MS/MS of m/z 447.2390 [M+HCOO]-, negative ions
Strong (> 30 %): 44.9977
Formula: C24H34O5
Rdbe: 8
Np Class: Terpenoids; Steroids
Smiles: CC12CCC(O)CC1CCC1C2C(O)CC2(C)C(c3ccc(=O)oc3)CCC12O
Name: Gamabufotalin
Instrument: Orbitrap ID-X
Collision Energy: 60% (normalized)
